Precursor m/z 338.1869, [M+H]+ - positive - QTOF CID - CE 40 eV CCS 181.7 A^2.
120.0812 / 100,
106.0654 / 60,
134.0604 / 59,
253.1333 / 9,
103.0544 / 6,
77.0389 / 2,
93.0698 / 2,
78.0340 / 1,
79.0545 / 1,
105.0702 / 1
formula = C20H23N3O2
smiles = O=C(CCc1ccncc1)NC(Cc1ccccc1)C(=O)NC1CC1
